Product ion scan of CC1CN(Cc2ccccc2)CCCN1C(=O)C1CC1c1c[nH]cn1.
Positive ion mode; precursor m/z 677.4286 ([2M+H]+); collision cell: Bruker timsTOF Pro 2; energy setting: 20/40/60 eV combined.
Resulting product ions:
107.0598 (8), 171.0931 (12), 192.1107 (7), 199.1214 (11), 205.1722 (28), 225.1055 (8), 339.2180 (100)
Ion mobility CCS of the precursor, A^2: 263.2
